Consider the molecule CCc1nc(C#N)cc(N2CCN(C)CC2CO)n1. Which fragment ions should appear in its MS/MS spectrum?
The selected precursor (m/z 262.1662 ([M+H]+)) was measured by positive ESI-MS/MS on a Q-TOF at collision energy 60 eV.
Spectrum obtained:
77.0142:248 92.0378:572 104.0250:906 105.0455:615 120.0568:433 132.0562:999 144.0561:431 146.0717:459 159.0676:597 173.0829:393 175.0985:238 185.0828:330 199.0981:224
